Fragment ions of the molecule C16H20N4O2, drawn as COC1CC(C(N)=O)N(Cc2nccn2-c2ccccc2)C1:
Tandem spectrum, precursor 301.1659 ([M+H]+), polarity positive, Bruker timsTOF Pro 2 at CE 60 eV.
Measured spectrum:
mz,intensity,formula
156.069,100,C10H8N2+
157.076,88,C10H9N2+
130.066,82,
103.055,55,
68.050,34,C4H6N+
104.052,25,
77.039,24,C6H5+
116.050,23,
100.076,23,C5H10NO+
117.057,20,
155.061,17,C10H7N2+
89.039,8,
90.047,4,
128.050,4,C9H6N+
129.058,4,
142.053,3,C9H6N2+
102.047,2,
Collision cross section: 167.5
